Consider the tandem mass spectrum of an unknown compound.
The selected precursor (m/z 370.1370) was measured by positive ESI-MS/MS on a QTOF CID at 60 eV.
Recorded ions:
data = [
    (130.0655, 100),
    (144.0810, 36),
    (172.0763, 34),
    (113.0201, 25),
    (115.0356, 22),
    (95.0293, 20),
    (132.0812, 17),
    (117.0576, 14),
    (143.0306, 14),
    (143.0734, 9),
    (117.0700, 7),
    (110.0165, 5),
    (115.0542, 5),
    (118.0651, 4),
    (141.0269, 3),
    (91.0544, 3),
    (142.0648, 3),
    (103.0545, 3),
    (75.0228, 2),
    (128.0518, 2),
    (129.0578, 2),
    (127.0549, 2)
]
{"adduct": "[M+H]+", "neutral_mass": "369.1289", "formula": "C20H17F2N3O2", "rdbe": "13", "smiles": "O=C(COc1ccc(F)cc1F)N1CC(n2cccn2)Cc2ccccc21"}
